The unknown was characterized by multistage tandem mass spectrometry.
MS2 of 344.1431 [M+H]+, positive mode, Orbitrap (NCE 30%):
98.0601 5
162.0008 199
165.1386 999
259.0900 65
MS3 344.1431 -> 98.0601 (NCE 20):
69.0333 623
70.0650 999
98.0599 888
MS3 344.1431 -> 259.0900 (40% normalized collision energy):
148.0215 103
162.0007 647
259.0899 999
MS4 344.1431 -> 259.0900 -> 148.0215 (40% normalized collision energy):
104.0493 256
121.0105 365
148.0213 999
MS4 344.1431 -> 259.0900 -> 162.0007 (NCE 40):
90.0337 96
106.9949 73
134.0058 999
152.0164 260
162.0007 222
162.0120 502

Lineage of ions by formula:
C18H22N3O2S+ -(C13H14N2OS)-> C5H8NO+
C18H22N3O2S+ -(C4H7NO)-> C14H15N2OS+ -(C6H11N)-> C8H4NOS+
formula: C18H21N3O2S
smiles: O=C1CCCN1CC1CCCCN1C(=O)c1ccc2scnc2c1
